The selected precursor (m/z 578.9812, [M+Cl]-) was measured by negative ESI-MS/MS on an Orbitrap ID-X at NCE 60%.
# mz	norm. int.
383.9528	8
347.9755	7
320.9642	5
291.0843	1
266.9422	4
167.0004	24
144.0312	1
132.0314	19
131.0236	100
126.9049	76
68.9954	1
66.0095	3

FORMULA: C18H18ClIN6O4
SMILES: CNC(=O)C1OC(n2cnc3c(NCc4cccc(I)c4)nc(Cl)nc32)C(O)C1O
NAME: 2-Cl-IB-Meca
